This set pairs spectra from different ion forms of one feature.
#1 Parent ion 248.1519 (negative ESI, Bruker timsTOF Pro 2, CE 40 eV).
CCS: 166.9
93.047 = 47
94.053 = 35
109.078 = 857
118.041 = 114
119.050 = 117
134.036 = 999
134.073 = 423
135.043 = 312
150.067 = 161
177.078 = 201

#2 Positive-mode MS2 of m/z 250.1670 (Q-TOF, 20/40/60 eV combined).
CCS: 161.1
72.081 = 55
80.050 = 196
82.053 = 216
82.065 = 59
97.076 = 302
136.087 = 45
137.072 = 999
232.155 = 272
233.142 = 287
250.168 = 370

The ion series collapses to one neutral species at 249.1592 from 248.1519 as [M-H]-; 249.1597 from 250.1670 as [M+H]+.
Question: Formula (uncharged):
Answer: C12H19N5O
Question: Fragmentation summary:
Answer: from the [M-H]- precursor, 177.078 C8H9N4O-; 109.078 C6H9N2-; 94.053 C5H6N2-; 93.047 C5H5N2-
Question: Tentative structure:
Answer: C(C)(C)C(N)c1noc(-c2cc(C(C)C)[nH]n2)n1
Question: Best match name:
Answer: 2-methyl-1-{5-[5-(propan-2-yl)-1H-pyrazol-3-yl]-1,2,4-oxadiazol-3-yl}propan-1-amine
